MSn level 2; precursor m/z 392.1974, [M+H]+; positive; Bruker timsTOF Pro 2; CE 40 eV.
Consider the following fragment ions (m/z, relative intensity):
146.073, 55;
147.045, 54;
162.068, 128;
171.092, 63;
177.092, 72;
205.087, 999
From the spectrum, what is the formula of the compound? C23H25N3O3. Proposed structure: CC=Cc1cc(C(=O)N2CCCC2c2nc3ccccc3[nH]2)cc(OC)c1OC.
